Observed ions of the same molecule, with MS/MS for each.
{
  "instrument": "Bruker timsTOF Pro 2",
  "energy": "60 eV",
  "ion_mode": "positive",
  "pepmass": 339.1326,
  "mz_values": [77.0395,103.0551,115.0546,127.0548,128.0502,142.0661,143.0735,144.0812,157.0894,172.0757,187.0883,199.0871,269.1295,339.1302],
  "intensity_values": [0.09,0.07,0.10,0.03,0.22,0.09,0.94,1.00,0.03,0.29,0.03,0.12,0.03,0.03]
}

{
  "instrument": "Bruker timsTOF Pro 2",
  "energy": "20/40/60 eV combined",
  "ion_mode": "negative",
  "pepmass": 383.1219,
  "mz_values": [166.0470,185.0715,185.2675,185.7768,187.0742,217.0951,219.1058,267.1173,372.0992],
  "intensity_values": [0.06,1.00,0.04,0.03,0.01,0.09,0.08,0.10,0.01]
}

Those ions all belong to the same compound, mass 338.1253 from 339.1326 as [M+H]+; 338.1237 from 383.1219 as [M+HCOO]-.
Formula	C17H17F3N2O2
Fragments	from the [M+HCOO]- precursor, 185.0715 C11H9N2O-
Smiles	Cc1ccc2cc(C(=O)N3CCC(O)(C(F)(F)F)CC3)ccc2n1
